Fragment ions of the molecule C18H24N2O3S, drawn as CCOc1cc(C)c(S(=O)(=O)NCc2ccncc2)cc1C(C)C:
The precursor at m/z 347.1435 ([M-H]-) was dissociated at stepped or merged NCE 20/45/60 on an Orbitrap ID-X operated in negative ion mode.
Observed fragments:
strong (>30%): 64.9696 347.1435
medium (5-30%): 63.9618 148.0884 163.0751 164.0833 169.0067 212.0497 241.0891
